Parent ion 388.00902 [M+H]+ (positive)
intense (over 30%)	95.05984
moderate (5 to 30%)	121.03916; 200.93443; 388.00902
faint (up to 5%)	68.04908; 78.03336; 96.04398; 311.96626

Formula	C17H11BrFN3O2
Precursor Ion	C17H12BrFN3O2+
Name	ERK5-IN-2
Smiles	O=C(Nc1cccnc1)c1cc(C(=O)c2c(F)cccc2Br)c[nH]1
Instrument	Orbitrap ID-X
Collision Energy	NCE 20/30/60 merged
